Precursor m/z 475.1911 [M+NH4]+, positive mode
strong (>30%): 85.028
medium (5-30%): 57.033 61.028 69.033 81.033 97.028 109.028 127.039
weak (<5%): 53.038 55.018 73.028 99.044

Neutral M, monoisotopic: 457.1584. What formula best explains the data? C20H27NO11. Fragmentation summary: 127.039 C6H7O3+, 109.028 C6H5O2+, 97.028 C5H5O2+, 85.028 C4H5O2+, 81.033 C5H5O+, 69.033 C4H5O+, 61.028 C2H5O2+, 57.033 C3H5O+. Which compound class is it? Carbohydrates and carbohydrate conjugates. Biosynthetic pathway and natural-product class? Amino acids and Peptides > Amino acid glycosides > Cyanogenic glycosides. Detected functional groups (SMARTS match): alcohol; nitrile; glycoside; benzene ring. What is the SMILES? N#CC(OC1OC(COC2OC(CO)C(O)C(O)C2O)C(O)C(O)C1O)c1ccccc1. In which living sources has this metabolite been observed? Prunus armeniaca, Prunus persica and others. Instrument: Orbitrap ID-X. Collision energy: NCE 60.
